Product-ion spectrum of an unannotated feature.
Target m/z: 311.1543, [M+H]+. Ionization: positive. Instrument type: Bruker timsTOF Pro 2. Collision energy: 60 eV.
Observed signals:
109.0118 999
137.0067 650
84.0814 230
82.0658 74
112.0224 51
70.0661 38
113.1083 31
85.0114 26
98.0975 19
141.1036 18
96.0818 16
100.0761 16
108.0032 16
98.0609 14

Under [M+H]+, neutral M equals 311.1543 - 1.0073 = 310.1470 Da.
Taking C14H22N4O2S from the 29 candidates at 10 ppm (+2.2 ppm error, RDBE 6).
Main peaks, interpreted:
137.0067 C7H5OS+, loss of C7H18N4O
112.0224 C5H6NS+, loss of C9H17N3O2
109.0118 C6H5S+, loss of C8H18N4O2
84.0814 C5H10N+, loss of C9H13N3O2S; tetrahydropyridinium (piperidine type)
82.0658 C5H8N+, loss of C9H15N3O2S
Fragment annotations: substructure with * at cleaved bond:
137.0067 *C(=O)CC(*)c1cccs1
112.0224 *NC(*)c1cccs1
109.0118 *CC(*)c1cccs1
82.0658 *C1CCCN(*)C1
Correct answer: C1C(NC)CCCN1C(=O)CC(NC(N)=O)c1cccs1 with formula C14H22N4O2S
